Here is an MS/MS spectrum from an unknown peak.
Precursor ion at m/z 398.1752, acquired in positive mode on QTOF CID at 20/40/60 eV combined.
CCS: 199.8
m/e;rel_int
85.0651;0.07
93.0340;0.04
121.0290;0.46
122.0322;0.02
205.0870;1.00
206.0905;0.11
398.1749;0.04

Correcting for [M+H]+, the parent compound comes out at 398.1752 - 1.0073 = 397.1679 Da.
98 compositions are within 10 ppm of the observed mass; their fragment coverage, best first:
C16H21F2N7O3 +1.3 ppm, 100%
C19H23N7OS -1.4 ppm, 100%
C18H27N3O5S +2.0 ppm, 100%
Both C18H27N3O5S and C16H21F2N7O3 annotate the same product ions, yet the formula is C18H27N3O5S (+2.0 ppm, RDBE 7).
Fragment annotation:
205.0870 C12H13O3+, loss of C6H15N3O2S
121.0290 C7H5O2+, loss of C11H23N3O3S
93.0340 C6H5O+, loss of C12H23N3O4S
85.0651 C5H9O+, loss of C13H19N3O4S
Fragmentation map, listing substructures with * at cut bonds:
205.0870 *C(=O)c1ccc(OCC2CCCO2)cc1
121.0290 *Oc1ccc(C(*)=O)cc1
93.0340 *Oc1ccc(*)cc1
85.0651 *CC1CCCO1
ID: CN(C)S(=O)(=O)N1CCN(C(=O)c2ccc(OCC3CCCO3)cc2)CC1  FORMULA: C18H27N3O5S
